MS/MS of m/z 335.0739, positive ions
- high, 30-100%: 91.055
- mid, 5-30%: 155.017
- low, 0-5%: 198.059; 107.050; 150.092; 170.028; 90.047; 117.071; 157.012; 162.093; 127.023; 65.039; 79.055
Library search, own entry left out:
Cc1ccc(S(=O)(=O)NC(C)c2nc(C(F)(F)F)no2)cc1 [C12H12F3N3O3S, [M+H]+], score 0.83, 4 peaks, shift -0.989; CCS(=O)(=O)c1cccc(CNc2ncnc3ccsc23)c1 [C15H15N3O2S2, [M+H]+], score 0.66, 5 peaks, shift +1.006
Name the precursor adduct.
[M+H]+
Which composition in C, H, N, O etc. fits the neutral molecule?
C12H18N2O5S2
Precursor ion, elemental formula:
C12H19N2O5S2+
Compound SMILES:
CC(C(N)=O)S(=O)(=O)Cc1cccc(S(=O)(=O)N(C)C)c1
Name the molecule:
2-{[3-(dimethylsulfamoyl)phenyl]methanesulfonyl}propanamide
Instrument:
Bruker timsTOF Pro 2
Energy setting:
40 eV
Collision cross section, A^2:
164.4
